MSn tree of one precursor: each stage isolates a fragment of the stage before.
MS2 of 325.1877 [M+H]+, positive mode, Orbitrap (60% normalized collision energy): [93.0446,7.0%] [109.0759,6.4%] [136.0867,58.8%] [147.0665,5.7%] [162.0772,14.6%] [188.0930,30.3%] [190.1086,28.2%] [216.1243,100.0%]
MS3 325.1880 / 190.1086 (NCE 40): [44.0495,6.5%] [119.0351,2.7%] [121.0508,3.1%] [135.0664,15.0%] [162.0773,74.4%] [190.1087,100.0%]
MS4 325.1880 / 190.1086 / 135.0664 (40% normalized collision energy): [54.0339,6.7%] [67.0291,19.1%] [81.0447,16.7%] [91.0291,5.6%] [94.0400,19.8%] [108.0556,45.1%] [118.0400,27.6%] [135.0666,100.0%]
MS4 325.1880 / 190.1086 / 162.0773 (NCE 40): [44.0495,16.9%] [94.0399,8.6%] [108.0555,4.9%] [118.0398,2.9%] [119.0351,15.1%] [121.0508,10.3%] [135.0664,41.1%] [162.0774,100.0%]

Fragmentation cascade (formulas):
C16H21N8+, minus C7H9N3 gives C9H12N5+, minus C3H5N gives C6H7N4+
C16H21N8+, minus C7H9N3 gives C9H12N5+, minus C2H4 gives C7H8N5+
1. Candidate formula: C16H20N8
2. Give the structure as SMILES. CCn1cnc2c(N3CCN(c4ccnc(C)n4)CC3)ncnc21
